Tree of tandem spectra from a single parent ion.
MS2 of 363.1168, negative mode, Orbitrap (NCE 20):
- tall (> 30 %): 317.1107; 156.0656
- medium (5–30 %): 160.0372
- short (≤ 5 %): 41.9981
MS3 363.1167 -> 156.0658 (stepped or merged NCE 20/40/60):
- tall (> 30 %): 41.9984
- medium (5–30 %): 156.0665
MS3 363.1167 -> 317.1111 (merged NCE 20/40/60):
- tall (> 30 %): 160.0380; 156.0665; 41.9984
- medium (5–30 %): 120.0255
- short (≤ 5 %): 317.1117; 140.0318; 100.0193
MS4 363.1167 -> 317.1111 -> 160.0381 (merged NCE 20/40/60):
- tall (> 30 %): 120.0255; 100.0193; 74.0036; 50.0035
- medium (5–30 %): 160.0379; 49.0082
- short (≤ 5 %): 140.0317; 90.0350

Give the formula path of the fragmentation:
C15H18F3N2O5- -(C8H8F3NO2)-> C7H10NO3-
C15H18F3N2O5- -(CH2O2)-> C14H16F3N2O3- -(C7H11NO3)-> C7H5F3N-
ADDUCT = [M+HCOO]-
FORMULA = C14H17F3N2O3
SMILES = O=C(NCC1(O)CCOCC1)Nc1ccccc1C(F)(F)F
